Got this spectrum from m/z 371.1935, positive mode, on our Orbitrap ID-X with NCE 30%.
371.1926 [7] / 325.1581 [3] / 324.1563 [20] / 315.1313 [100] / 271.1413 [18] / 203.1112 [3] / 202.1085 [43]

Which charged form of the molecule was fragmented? [M+Na]+
What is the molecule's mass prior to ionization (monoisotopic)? 348.2049
Possible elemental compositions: C19H28N2O4 (-1.8 ppm), C18H31F2O2P (+3.8 ppm), C12H28N8O2S (-3.8 ppm); 13 CHNOPSFCl formulas within 5 ppm
Predicted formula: C19H28N2O4
What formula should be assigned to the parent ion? C19H28N2NaO4+
Please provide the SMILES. CC(C)(C)OC(=O)NC1CCCC(NC(=O)OCc2ccccc2)C1
